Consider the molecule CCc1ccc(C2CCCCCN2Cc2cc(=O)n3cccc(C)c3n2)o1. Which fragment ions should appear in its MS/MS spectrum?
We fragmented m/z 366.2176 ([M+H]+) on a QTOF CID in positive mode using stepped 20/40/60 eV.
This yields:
(366.218;100)[C22H28N3O2+]  (173.072;97)[C10H9N2O+]  (145.077;38)[C9H9N2+]  (177.128;11)[C12H17O+]  (119.061;8)[C7H7N2+]  (190.098;8)[C10H12N3O+]  (92.051;6)[C6H6N+]
